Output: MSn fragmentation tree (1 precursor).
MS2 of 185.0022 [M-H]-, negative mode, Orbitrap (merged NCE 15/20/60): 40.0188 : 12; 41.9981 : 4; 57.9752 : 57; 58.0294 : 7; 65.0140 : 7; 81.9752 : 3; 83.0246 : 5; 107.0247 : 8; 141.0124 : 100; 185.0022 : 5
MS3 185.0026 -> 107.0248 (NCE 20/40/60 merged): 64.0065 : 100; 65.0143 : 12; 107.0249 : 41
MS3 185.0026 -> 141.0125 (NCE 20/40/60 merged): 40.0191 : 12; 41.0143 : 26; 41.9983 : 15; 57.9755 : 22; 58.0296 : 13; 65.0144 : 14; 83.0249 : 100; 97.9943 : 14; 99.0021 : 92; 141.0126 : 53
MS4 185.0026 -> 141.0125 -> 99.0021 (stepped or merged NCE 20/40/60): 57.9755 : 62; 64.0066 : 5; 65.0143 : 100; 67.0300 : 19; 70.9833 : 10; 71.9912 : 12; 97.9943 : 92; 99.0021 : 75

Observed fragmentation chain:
C6H5N2O3S- -(CO2)-> C5H5N2OS- -(C2H2O)-> C3H3N2S-
Write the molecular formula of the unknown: C6H6N2O3S. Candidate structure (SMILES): CC(=O)Nc1nc(C(=O)O)cs1.
